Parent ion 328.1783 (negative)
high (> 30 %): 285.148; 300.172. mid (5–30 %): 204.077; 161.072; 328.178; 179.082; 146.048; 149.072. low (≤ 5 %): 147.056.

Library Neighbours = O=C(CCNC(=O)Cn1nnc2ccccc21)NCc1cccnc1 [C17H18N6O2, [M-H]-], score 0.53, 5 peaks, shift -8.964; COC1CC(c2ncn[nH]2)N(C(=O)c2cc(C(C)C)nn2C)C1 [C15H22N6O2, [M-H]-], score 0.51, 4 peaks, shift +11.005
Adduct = [M-H]-
Formula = C17H23N5O2
Groups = amide; methoxy; pyridine
Smiles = COc1ccc(-c2cn(CC(=O)NC3CCCCCC3)nn2)cn1
Instrument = Orbitrap ID-X
Collision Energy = NCE 20%
